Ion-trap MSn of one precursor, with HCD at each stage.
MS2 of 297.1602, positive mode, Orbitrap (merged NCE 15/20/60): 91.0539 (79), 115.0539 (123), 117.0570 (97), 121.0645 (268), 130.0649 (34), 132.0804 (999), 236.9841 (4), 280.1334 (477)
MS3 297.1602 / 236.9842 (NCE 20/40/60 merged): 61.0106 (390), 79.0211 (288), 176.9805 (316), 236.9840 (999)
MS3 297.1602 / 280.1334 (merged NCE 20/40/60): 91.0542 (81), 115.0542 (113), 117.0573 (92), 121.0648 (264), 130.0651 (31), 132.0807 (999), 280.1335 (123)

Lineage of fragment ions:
C18H21N2O2+, minus H3N gives C18H18NO2+
{"adduct": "[M+H]+", "formula": "C18H20N2O2", "smiles": "COc1cccc(CC(=O)NC2Cc3ccccc3C2N)c1"}
